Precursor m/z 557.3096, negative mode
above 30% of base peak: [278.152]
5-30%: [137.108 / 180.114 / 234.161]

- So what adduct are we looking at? [2M-H]-
- Suggest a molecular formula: C14H21N3O3
- functional_groups: carboxylic acid, amide, pyrrolidine, pyrazole
- Structure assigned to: 1-(3,5-dimethyl-1-propyl-1H-pyrazole-4-carbonyl)pyrrolidine-3-carboxylic acid
- 2D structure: CCCn1nc(C)c(C(=O)N2CCC(C(=O)O)C2)c1C
- Instrument: Bruker timsTOF Pro 2
- Which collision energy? stepped 20/40/60 eV
- CCS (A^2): 232.7
